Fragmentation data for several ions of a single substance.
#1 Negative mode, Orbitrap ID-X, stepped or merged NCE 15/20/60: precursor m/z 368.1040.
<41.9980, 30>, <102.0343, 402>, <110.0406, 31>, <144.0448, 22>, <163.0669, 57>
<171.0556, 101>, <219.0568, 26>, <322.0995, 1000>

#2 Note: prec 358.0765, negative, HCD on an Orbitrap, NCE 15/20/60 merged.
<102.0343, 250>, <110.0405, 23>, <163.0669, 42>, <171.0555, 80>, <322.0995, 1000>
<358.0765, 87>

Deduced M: 323.1058 from 368.1040 as [M+HCOO]-, 323.1071 from 358.0765 as [M+Cl]-.
1. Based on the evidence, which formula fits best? C18H14FN3O2
2. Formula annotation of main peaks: from the [M+HCOO]- precursor, 322.0995 C18H13FN3O2-; 171.0556 C10H7N2O-; 163.0669 C9H8FN2-; 110.0406 C6H5FN-; 102.0343 C7H4N-
3. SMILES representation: N#Cc1ccc(C(=O)NC2CCN(c3ccc(F)cc3)C2=O)cc1
4. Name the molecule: 4-cyano-N-[1-(4-fluorophenyl)-2-oxopyrrolidin-3-yl]benzamide
